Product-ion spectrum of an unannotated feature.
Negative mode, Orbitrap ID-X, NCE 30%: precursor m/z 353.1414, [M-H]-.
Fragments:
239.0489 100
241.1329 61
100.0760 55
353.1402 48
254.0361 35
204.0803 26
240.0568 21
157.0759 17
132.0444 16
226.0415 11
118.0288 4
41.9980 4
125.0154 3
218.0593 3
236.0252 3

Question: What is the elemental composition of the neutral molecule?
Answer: C21H23ClN2O
Question: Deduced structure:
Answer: CC(C)CC(=O)NCC(c1ccccc1Cl)c1c[nH]c2ccccc12
